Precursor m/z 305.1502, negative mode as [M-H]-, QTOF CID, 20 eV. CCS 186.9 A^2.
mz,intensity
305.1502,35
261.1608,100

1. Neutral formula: C16H22N2O4
2. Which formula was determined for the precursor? C16H21N2O4-
3. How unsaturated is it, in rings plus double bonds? 7
4. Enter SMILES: CC(C)(CNC(=O)c1ccc(C(=O)O)cn1)C1CCCCO1
